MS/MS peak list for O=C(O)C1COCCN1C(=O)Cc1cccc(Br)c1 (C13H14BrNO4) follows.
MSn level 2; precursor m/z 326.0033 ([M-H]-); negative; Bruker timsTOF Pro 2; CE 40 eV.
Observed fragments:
{"mz": [78.9189, 130.0514, 168.9656, 194.9449],
 "intensity": [25, 100, 2, 26],
 "label": ["Br-", "C5H8NO3-", "C7H6Br-", "C8H4BrO-"]}
Ion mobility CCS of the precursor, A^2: 169.0
